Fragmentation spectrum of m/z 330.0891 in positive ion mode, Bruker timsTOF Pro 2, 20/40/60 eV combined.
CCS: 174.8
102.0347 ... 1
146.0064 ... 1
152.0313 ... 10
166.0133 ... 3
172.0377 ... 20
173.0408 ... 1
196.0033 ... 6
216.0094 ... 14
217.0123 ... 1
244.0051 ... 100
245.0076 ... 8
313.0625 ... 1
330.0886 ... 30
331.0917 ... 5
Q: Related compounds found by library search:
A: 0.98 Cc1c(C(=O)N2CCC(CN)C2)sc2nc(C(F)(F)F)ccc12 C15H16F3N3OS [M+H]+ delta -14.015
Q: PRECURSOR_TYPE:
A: [M+H]+
Q: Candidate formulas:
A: C9H9F6N7 (-1.6 ppm), C14H14F3N3OS (+2.6 ppm), C17H13F2N3S (+6.1 ppm), C15H15F3NO2P (+7.8 ppm), C13H22ClF2NS2 (-9.7 ppm); 73 CHNOPSFCl formulas within 10 ppm
Q: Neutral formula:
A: C14H14F3N3OS
Q: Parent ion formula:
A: C14H15F3N3OS+
Q: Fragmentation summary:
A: 244.0051 C10H5F3NOS+; 216.0094 C9H5F3NS+; 196.0033 C9H4F2NS+
Q: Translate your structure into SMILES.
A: Cc1c(C(=O)N2CCC(N)C2)sc2nc(C(F)(F)F)ccc12
Q: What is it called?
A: (3S)-1-[3-methyl-6-(trifluoromethyl)thieno[2,3-b]pyridine-2-carbonyl]pyrrolidin-3-amine
